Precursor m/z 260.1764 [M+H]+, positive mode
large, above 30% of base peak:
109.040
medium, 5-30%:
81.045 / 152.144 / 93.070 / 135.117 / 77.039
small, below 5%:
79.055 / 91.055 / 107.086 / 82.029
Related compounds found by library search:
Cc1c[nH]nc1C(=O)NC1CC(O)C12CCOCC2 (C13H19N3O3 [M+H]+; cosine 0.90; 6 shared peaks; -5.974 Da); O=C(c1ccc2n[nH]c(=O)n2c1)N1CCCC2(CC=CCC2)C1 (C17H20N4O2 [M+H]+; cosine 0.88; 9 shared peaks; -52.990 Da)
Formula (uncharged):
C15H21N3O
2D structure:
Cc1nc(C(=O)N2CC3CC4CC(C3)CC2C4)c[nH]1
What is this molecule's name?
4-(2-methyl-1H-imidazole-4-carbonyl)-4-azatricyclo[4.3.1.1,3,8]undecane
MS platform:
Bruker timsTOF Pro 2
Energy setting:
60 eV
Collision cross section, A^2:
160.8
